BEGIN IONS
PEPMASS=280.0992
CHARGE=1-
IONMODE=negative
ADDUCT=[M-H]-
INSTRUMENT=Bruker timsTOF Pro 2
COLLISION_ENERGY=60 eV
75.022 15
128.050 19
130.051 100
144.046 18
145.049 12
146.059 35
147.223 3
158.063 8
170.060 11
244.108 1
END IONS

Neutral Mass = 281.1063
Precursor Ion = C14H15FNO4-
Fragments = 170.060 C11H8NO-; 130.051 C5H8NO3-; 128.050 C9H6N-; 75.022 C6H3-
Formula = C14H16FNO4
Rdbe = 7
Groups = carboxylic acid; amide; benzene ring; morpholine; aryl fluoride
Smiles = O=C(O)C1CN(C(=O)CCc2ccccc2F)CCO1
